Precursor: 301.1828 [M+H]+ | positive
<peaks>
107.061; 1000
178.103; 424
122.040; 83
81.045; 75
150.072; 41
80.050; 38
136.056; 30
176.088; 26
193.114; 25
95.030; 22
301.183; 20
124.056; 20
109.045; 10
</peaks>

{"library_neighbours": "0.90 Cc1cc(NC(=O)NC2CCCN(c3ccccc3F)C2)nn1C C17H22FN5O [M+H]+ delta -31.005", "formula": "C17H21FN4", "fragments": "178.103 C11H13FN+; 150.072 C9H9FN+; 122.040 C7H5FN+; 107.061 C6H7N2+; 81.045 C4H5N2+", "groups": "secondary amine, aniline nitrogen, benzene ring, piperidine, pyrazole, aryl fluoride", "smiles": "C=Cn1cc(CNC2CCCN(c3ccccc3F)C2)cn1", "instrument": "Bruker timsTOF Pro 2", "collision_energy": "20/40/60 eV combined", "ccs": "172.5"}
